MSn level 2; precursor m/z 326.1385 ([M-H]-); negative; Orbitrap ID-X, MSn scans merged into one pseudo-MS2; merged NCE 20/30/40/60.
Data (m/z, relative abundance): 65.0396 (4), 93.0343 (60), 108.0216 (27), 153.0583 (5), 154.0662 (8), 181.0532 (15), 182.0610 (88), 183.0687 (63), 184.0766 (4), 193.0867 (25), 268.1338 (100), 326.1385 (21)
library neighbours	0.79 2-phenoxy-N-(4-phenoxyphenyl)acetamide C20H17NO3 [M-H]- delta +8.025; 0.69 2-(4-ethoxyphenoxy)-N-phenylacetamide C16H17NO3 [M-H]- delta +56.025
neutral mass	327.1471
candidate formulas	C13H22N5O3P (-0.8 ppm), C13H26ClNO6 (+2.8 ppm), C19H21NO4 (-3.9 ppm); 22 CHNOPSFCl formulas within 5 ppm
formula	C19H21NO4
precursor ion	C19H20NO4-
rdbe	10
smiles	c1cccc(OCC(=O)Nc2cccc(OCC3CCCO3)c2)c1
